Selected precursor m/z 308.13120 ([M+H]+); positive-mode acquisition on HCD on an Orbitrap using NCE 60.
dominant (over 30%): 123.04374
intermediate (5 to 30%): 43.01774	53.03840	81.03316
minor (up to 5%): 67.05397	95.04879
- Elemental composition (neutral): C16H21NO3S
- Which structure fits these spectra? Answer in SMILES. Cc1cc(C(=O)NCCC(CCO)c2cccs2)c(C)o1
